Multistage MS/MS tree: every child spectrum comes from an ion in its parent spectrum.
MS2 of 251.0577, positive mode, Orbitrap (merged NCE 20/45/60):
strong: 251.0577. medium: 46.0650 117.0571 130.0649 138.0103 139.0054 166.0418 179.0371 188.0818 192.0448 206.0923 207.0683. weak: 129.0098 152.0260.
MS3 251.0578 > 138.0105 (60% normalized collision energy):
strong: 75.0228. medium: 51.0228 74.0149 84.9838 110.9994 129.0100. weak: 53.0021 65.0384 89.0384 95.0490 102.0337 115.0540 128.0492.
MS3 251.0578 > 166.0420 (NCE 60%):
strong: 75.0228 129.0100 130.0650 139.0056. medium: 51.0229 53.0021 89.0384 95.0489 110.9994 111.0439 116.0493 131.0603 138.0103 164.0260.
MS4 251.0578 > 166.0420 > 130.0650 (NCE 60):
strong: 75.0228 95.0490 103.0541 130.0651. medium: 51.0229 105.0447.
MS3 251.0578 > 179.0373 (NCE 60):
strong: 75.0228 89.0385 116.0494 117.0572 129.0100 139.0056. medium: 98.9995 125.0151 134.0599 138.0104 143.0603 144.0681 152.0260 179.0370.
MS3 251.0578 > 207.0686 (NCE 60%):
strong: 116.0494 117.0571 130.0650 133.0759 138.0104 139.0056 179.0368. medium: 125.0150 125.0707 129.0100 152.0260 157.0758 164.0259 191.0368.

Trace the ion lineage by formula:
C12H12ClN2O2+ -(C3H4O2)-> C9H8ClN2+
C12H12ClN2O2+ -(CO2)-> C11H12ClN2+
The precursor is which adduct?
[M+H]+
What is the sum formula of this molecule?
C12H11ClN2O2
Proposed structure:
CCc1c(C(=O)O)cnn1-c1ccccc1Cl
State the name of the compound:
1-(2-chlorophenyl)-5-ethyl-1H-pyrazole-4-carboxylic acid
